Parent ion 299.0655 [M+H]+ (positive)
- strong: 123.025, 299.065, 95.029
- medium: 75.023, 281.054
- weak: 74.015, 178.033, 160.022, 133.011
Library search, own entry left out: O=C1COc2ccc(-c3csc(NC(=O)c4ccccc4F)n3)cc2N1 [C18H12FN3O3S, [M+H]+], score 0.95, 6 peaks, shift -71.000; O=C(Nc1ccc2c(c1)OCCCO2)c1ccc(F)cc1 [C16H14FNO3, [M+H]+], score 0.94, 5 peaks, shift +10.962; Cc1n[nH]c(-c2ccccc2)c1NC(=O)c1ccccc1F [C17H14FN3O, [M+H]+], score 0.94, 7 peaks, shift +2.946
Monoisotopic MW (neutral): 298.0576
Possible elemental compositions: C7H11F5N2O5 (-2.0 ppm), C16H11FN2OS (+2.1 ppm), C9H8F2N8S (+7.2 ppm), C13H15FN2OS2 (-9.3 ppm); 63 CHNOPSFCl formulas within 10 ppm
Formula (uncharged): C16H11FN2OS
Can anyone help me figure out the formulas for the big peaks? 281.054 C16H10FN2S+; 123.025 C7H4FO+; 95.029 C6H4F+; 75.023 C6H3+; 74.015 C6H2+
What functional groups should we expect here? amide, benzene ring, thiazole, aryl fluoride
Annotation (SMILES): c1ccc(-c2csc(NC(=O)c3ccccc3F)n2)cc1
Instrument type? Bruker timsTOF Pro 2
Which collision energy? stepped 20/40/60 eV
CCS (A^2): 164.6
